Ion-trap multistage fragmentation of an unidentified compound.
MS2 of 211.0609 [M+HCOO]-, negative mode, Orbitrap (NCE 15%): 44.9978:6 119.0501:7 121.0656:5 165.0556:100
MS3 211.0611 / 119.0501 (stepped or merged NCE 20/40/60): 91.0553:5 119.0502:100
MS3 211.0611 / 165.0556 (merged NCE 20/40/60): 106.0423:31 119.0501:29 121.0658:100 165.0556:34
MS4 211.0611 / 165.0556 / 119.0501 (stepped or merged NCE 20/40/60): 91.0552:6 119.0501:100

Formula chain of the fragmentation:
C10H11O5-, minus C2H4O4 gives C8H7O-
C10H11O5-, minus CH2O2 gives C9H9O3-, minus CH2O2 gives C8H7O-
Q: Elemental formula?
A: C9H10O3
Q: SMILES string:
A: O=C(O)CCc1cccc(O)c1
